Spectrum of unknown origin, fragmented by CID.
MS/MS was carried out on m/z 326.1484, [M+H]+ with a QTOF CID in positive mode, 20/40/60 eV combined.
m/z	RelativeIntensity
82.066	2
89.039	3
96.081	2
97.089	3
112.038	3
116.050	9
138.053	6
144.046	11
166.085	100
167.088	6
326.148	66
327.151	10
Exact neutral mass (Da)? 325.1402
Best-matching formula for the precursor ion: C16H19F3N3O+
Identify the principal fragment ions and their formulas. 166.085 C7H11F3N+, 144.046 C9H6NO+, 138.053 C5H7F3N+
Formula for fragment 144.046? C9H6NO+
Neutral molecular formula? C16H18F3N3O
Which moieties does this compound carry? amide; tertiary amine; nitrile; benzene ring; piperidine; trifluoromethyl
Proposed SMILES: CN1CC(NC(=O)c2cccc(CC#N)c2)CCC1C(F)(F)F
Chemical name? 3-(cyanomethyl)-N-[1-methyl-6-(trifluoromethyl)piperidin-3-yl]benzamide
